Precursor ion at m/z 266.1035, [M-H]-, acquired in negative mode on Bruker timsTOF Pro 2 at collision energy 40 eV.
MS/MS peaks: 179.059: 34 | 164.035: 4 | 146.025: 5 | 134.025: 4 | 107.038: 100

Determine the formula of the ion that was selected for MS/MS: C13H16NO5-
Identify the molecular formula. C13H17NO5
Structure, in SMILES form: COCC(=O)Nc1cc(C(=O)O)ccc1OC(C)C
